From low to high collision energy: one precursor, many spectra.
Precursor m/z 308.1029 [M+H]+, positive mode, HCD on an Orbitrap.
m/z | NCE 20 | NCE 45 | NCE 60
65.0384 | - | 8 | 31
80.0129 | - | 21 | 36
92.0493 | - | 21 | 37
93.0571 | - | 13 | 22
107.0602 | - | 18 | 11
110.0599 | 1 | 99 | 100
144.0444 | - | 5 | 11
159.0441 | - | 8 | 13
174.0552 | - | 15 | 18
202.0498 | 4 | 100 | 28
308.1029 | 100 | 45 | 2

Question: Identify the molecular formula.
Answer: C17H13N3O3
Question: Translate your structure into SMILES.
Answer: O=c1ccc(-c2ccc3c(c2)OCO3)nn1Cc1cccnc1
